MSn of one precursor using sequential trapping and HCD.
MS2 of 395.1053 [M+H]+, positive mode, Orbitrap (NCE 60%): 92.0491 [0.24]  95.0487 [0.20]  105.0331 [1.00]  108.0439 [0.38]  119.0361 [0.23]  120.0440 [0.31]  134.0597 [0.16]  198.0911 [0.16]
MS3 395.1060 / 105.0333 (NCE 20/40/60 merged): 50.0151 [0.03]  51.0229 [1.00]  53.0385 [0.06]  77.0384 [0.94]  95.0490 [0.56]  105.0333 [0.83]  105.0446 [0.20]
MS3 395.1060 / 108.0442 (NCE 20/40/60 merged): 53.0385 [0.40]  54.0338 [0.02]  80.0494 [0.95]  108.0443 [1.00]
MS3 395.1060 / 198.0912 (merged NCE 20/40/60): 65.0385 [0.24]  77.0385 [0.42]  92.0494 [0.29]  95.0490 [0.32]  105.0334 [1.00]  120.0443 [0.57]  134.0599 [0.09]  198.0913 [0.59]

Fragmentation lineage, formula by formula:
C21H19N2O4S+, minus C14H14N2O3S gives C7H5O+
C21H19N2O4S+, minus C8H7NO3S gives C13H12NO+
formula: C21H18N2O4S
smiles: CC(=O)Nc1ccc(S(=O)(=O)Nc2ccc(C(=O)c3ccccc3)cc2)cc1
